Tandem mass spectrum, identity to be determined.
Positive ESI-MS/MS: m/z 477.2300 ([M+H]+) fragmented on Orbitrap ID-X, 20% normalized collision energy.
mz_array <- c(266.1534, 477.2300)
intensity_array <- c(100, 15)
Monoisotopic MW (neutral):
476.2231
PRECURSOR_FORMULA:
C29H34ClN2O2+
Going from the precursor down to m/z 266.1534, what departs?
C11H14ClNO
State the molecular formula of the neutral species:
C29H33ClN2O2
From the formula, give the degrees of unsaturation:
14
To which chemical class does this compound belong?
Benzene and substituted derivatives / Diphenylmethanes
Top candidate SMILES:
CN(C)C(=O)C(CCN1CCC(O)(c2ccc(Cl)cc2)CC1)(c1ccccc1)c1ccccc1
Substance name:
loperamide
